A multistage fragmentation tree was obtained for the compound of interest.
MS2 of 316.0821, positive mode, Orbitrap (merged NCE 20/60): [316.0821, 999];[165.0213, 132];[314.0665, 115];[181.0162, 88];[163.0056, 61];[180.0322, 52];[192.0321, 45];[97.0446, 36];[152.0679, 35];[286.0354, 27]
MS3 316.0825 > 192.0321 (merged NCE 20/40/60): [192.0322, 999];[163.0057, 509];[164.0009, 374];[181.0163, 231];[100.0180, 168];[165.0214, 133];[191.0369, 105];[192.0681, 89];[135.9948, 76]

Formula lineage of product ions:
C14H14ClF3N3+ -(C5H7F3)-> C9H7ClN3+
What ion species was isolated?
[M+H]+
Assigned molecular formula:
C14H13ClF3N3
Top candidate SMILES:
FC(F)(F)C1CCN(c2cnc3cc(Cl)ccc3n2)CC1
Which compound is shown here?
6-chloro-2-[4-(trifluoromethyl)piperidin-1-yl]quinoxaline
